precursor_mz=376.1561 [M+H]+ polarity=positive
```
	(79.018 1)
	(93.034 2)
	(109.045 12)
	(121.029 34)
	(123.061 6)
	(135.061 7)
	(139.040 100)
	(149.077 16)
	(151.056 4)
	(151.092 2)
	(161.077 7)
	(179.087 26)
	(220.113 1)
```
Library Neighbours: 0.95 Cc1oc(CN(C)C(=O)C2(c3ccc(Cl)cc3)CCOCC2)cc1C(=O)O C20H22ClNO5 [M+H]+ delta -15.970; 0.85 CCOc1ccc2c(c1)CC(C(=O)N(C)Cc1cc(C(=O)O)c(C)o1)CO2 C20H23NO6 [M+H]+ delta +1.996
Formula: C20H22FNO5
Smiles: Cc1oc(CN(C)C(=O)C2(c3ccc(F)cc3)CCOCC2)cc1C(=O)O
Instrument: Bruker timsTOF Pro 2
Collision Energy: 40 eV
Ccs: 184.8
